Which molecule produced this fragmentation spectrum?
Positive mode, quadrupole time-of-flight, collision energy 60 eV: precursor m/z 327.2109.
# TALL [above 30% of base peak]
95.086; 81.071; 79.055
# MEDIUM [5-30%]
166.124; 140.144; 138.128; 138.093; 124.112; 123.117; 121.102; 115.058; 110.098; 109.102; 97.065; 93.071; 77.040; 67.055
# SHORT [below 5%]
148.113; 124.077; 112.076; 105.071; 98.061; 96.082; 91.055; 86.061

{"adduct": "[M+H]+", "formula": "C17H30N2O2S", "groups": "urea; thioether; piperidine", "smiles": "CSC1(CNC(=O)N2CCC3(CCCC3)CC2)CCOCC1", "name": "N-{[4-(methylsulfanyl)oxan-4-yl]methyl}-8-azaspiro[4.5]decane-8-carboxamide"}
